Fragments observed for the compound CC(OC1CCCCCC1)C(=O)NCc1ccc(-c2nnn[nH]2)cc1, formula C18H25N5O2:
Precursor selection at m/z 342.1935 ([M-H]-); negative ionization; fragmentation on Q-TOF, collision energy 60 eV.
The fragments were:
n mass int annotation
1 70.030 10 C3H4NO-
2 83.051 4 C5H7O-
3 88.041 100 C3H6NO2-
4 111.082 85 C7H11O-
5 113.098 20 C7H13O-
6 118.068 3 C8H8N-
7 119.051 5 C8H7O-
8 184.133 2 C10H18NO2-
CCS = 189.3
